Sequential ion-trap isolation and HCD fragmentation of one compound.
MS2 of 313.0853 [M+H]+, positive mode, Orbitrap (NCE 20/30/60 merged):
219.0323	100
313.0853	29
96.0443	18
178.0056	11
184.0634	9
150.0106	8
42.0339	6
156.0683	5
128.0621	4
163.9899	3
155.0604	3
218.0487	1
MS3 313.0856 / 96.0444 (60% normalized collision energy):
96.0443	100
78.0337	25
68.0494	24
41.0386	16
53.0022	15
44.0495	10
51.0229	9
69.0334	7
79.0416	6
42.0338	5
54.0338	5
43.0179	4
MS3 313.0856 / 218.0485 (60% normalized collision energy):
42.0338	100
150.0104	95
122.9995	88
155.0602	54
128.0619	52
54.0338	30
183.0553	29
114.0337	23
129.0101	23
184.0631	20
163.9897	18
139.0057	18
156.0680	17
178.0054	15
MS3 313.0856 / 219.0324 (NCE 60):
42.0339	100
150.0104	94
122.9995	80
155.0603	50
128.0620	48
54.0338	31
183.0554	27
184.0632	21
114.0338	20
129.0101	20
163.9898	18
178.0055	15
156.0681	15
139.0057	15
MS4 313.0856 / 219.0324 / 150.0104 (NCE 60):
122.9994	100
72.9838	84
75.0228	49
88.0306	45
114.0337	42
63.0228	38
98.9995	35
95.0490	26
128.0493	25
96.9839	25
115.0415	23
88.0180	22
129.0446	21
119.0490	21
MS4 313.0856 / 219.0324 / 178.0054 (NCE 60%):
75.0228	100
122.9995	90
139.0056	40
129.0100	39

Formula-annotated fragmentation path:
C16H14ClN4O+, minus C5H5NO gives C11H9ClN3+
C16H14ClN4O+, minus C5H6N2 gives C11H8ClN2O+, minus C2H3N gives C9H5ClNO+
Q: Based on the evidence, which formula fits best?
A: C16H13ClN4O
Q: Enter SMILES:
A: Cn1cc(C(=O)Nc2ccncc2)c(-c2ccccc2Cl)n1
